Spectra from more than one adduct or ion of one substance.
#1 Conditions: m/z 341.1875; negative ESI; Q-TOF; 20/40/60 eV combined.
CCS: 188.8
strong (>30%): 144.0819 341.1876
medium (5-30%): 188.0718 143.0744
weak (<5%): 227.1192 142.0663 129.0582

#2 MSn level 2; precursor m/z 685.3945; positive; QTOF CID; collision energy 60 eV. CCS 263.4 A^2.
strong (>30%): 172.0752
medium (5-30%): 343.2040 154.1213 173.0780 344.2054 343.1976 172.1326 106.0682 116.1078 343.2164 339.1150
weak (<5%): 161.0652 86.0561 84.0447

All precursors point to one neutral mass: 342.1948 from 341.1875 as [M-H]-, 342.1936 from 685.3945 as [2M+H]+.
formula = C20H26N2O3
fragments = from the [M-H]- precursor, 227.1192 C14H15N2O-, 144.0819 C10H10N-, 143.0744 C10H9N-
name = 4-(4,5-dimethyl-1H-indole-2-carbonyl)-2-methyl-1,9-dioxa-4-azaspiro[5.5]undecane
smiles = Cc1ccc2[nH]c(C(=O)N3CC(C)OC4(CCOCC4)C3)cc2c1C
